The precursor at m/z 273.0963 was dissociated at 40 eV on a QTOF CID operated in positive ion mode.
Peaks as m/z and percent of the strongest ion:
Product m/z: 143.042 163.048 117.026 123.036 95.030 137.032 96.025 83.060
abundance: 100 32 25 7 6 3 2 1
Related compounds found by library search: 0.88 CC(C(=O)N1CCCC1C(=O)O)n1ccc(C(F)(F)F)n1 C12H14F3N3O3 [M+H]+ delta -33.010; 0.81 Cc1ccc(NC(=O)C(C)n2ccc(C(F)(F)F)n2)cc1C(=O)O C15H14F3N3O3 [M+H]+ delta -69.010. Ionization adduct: [M+H]+. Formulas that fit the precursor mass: C11H11F3N4O (+1.9 ppm), C11H14F2N4S (-6.2 ppm), C13H12N4O3 (-7.0 ppm); 31 CHNOPSFCl formulas within 10 ppm. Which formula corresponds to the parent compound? C11H11F3N4O. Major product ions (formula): 163.048 C6H6F3N2+, 143.042 C6H5F2N2+, 137.032 C4H4F3N2+, 117.026 C4H3F2N2+. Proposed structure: CC(c1nc(C2CC2)no1)n1ccc(C(F)(F)F)n1. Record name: 3-cyclopropyl-5-{1-[3-(trifluoromethyl)-1H-pyrazol-1-yl]ethyl}-1,2,4-oxadiazole.
